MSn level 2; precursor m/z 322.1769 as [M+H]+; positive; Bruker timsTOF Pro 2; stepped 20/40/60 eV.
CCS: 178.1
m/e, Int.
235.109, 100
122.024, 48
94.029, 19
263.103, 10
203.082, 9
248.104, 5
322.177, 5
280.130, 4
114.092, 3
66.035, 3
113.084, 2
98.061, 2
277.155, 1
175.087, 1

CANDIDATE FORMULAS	C9H23N9O2S (+0.3 ppm), C16H23N3O4 (+2.4 ppm), C15H26F2NO2P (+8.4 ppm); 25 CHNOPSFCl formulas within 10 ppm
FORMULA	C16H23N3O4
FRAGMENTS	263.103 C13H15N2O4+; 235.109 C12H15N2O3+; 203.082 C11H11N2O2+; 122.024 C6H4NO2+; 94.029 C5H4NO+
SMILES	COCC1(C(N)=O)CCCN1C(=O)c1ccnc(OC(C)C)c1
